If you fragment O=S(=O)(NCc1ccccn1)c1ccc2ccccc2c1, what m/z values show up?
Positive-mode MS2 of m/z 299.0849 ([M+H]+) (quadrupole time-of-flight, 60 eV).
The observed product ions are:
m/z (Th)	rel. int.	assignment
77.040	7	C6H5+
80.050	2	C5H6N+
92.050	5	C6H6N+
101.039	4
107.061	3	C6H7N2+
126.047	8	C10H6+
127.055	100	C10H7+
217.089	2
